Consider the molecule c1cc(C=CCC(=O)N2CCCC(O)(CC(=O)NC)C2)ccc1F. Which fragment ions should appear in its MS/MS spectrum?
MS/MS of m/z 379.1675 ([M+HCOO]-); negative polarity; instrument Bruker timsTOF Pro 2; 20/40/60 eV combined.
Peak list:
109.046:3% | 135.061:2% (C9H8F-) | 150.056:16% (C8H8NO2-) | 161.041:7% (C10H6FO-) | 218.099:14% (C13H13FNO-) | 260.110:100% (C15H15FNO2-) | 333.162:46% (C18H22FN2O3-)
CCS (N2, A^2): 190.2
